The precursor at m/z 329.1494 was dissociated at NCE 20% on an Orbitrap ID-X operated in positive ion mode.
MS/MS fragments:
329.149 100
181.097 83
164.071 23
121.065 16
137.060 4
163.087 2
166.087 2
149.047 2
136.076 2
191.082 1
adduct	[M+H]+
formula	C18H20N2O4
rdbe	10
groups	amide, methoxy, benzene ring
smiles	N(=Cc1cccc(OC)c1OC)NC(=O)Cc1ccc(OC)cc1
